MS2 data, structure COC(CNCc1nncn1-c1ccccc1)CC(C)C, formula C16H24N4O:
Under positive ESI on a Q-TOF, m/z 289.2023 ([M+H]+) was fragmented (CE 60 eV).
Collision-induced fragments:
146.0717:100 <C8H8N3+>, 119.0601:10, 117.0576:7, 104.0497:22, 92.0494:7, 91.0543:22, 83.0859:3 <C6H11+>, 81.0701:2 <C6H9+>, 77.0387:70 <C6H5+>, 70.0653:5 <C4H8N+>, 70.0401:4 <C2H4N3+>
